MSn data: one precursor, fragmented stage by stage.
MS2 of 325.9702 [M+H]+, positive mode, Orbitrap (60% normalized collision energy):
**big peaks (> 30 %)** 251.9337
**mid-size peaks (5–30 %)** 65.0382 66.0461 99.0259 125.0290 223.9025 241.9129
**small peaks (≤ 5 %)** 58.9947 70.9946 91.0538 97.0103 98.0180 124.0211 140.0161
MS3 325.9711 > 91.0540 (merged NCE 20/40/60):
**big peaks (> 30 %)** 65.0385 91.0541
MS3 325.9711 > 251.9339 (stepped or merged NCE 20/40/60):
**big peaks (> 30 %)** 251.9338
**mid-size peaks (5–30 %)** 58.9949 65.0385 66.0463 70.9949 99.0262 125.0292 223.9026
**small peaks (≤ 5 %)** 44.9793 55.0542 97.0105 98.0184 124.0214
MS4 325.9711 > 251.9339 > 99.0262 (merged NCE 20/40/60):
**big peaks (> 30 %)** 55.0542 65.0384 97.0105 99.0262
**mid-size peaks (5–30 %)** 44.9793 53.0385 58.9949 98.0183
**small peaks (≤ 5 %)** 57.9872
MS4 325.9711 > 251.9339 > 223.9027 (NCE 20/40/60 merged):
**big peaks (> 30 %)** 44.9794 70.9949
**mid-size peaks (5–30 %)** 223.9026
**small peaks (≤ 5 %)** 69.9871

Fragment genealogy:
C9H13INO2S+ -(C3H6O2)-> C6H7INS+ -(C2H4)-> C4H3INS+
Q: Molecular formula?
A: C9H12INO2S
Q: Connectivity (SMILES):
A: CCOC(=O)C(C)(C)c1csc(I)n1
